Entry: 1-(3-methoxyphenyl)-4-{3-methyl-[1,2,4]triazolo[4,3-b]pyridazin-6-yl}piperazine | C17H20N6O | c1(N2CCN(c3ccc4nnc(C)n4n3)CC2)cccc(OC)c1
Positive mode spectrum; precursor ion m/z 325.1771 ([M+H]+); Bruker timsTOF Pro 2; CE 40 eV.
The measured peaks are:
134.061:164[C8H8NO+] 135.067:999[C6H7N4+] 136.075:256[C8H10NO+] 146.060:74[C9H8NO+] 148.076:274[C9H10NO+] 150.092:169[C9H12NO+] 162.088:329 164.108:56[C10H14NO+] 174.088:62 176.095:231[C8H10N5+] 189.103:77[C11H13N2O+] 190.110:118[C9H12N5+] 191.118:213[C11H15N2O+] 227.106:91 242.130:289 325.179:367[C17H21N6O+]
CCS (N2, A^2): 183.7
